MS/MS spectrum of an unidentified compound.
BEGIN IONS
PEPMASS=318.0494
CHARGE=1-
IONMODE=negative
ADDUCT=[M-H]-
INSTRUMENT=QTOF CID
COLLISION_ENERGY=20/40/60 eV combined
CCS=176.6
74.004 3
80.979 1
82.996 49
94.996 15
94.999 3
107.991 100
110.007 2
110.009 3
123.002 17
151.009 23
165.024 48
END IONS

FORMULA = C13H13N5OS2
SMILES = O=C(Cn1nnc(-c2cccs2)n1)NCCc1cccs1
NAME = 2-[5-(thiophen-2-yl)-2H-1,2,3,4-tetrazol-2-yl]-N-[2-(thiophen-2-yl)ethyl]acetamide
